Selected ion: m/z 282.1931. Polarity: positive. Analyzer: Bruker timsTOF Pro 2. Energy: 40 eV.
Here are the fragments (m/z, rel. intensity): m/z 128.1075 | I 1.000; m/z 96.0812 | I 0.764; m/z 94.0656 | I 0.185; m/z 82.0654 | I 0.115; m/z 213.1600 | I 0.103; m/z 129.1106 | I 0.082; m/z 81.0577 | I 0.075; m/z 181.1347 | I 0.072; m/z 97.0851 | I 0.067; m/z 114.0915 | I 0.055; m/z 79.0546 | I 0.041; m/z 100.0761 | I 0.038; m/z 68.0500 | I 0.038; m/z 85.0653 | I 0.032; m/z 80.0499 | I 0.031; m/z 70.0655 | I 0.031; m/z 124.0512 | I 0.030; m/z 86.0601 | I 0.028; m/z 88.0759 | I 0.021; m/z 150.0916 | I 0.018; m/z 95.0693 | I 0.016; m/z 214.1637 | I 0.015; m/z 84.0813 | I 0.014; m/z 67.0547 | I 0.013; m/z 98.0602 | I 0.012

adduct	[M+H]+
formula	C13H23N5O2
rdbe	5
smiles	COC1CC(CN(C)C(=O)CCn2cncn2)N(C)C1
